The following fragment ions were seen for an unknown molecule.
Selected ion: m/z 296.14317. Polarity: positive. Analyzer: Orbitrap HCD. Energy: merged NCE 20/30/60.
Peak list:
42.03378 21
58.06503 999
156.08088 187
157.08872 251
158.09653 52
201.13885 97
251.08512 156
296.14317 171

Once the [M+H]+ adduct is accounted for, M = 296.14317 - 1.0073 = 295.1359 Da.
formula_candidates=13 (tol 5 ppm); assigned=C14H21N3O2S; error=+1.5 ppm; rdbe=6
Annotated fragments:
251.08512 C12H15N2O2S+, loss of dimethylamine or ethylamine (C2H7N)
201.13885 C13H17N2+, loss of CH5NO2S
157.08872 C11H11N+, loss of C3H11N2O2S
156.08088 C11H10N+, loss of C3H12N2O2S
58.06503 C3H8N+, loss of C11H14N2O2S; dimethyliminium
Answer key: sumatriptan (C14H21N3O2S); SMILES CNS(=O)(=O)Cc1ccc2[nH]cc(CCN(C)C)c2c1
What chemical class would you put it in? Organoheterocyclic compounds > Indoles and derivatives > Tryptamines and derivatives
